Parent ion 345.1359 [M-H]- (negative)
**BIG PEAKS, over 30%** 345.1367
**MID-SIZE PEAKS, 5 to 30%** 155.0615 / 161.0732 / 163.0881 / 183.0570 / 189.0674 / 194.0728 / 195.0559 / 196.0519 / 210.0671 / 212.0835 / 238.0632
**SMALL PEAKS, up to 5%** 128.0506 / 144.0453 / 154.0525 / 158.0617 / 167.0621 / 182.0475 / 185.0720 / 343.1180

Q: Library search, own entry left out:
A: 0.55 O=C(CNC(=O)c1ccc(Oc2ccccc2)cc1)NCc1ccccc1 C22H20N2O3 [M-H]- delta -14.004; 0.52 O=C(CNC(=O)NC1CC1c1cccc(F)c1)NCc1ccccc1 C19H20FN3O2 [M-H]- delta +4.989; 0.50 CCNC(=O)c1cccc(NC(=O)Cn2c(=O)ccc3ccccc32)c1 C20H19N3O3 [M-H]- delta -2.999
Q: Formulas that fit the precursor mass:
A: C20H18N4O2 (+0.6 ppm), C10H16F2N10O2 (+1.7 ppm), C17H19FN4O3 (-2.7 ppm), C17H22N4O2S (-9.2 ppm); 72 CHNOPSFCl formulas within 10 ppm
Q: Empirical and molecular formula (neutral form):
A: C20H18N4O2
Q: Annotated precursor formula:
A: C20H17N4O2-
Q: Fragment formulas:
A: 210.0671 C12H8N3O-; 196.0519 C11H6N3O-; 189.0674 C10H9N2O2-
Q: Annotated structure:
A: O=C(CNC(=O)c1ccccc1-c1cncnc1)NCc1ccccc1
Q: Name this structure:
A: N-benzyl-2-{[2-(pyrimidin-5-yl)phenyl]formamido}acetamide
Q: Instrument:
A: Bruker timsTOF Pro 2
Q: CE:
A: stepped 20/40/60 eV
Q: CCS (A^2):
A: 183.6
